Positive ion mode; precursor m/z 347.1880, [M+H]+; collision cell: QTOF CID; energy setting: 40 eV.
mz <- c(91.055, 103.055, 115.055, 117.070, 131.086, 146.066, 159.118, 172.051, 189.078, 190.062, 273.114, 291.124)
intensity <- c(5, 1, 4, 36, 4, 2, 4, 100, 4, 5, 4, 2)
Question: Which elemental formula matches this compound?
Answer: C21H22N4O
Question: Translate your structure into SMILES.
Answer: CC1(C)CC(c2ccccc2)CN1C(=O)c1ncn(-c2ccccc2)n1
